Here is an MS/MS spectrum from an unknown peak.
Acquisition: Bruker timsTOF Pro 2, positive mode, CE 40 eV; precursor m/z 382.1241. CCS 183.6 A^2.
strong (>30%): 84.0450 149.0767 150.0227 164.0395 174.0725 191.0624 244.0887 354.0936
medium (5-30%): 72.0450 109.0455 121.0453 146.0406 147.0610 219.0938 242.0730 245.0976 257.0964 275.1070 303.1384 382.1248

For [M+H]+ the neutral molecule weighs 382.1241 - 1.0073 = 381.1168.
Mass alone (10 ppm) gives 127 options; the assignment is C17H20FN3O4S, error +2.5 ppm, RDBE 9.
Formulas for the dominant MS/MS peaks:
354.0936 C15H17FN3O4S+, loss of ethylene (C2H4)
244.0887 C13H11FN3O+, loss of C4H10O3S
191.0624 C10H8FN2O+, loss of C7H13NO3S
164.0395 C5H10NO3S+, loss of C12H11FN2O
150.0227 C4H8NO3S+, loss of C13H13FN2O
149.0767 C10H10F+, loss of C7H11N3O4S
84.0450 C4H6NO+, loss of C13H15FN2O3S
It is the C17H20FN3O4S compound drawn as CS(=O)(=O)N1CCOC(c2nnc(C3(c4cccc(F)c4)CCC3)o2)C1.
